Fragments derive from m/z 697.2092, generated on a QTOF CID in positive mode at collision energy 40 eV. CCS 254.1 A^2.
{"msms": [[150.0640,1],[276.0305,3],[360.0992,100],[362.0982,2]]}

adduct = [2M+Na]+
neutral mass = 337.1096
formula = C15H19N3O4S
precursor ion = C30H38N6NaO8S2+
smiles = c1(NS(=O)(=O)c2cccc3c2OC(C)(C)C3)nnc(CCC)o1
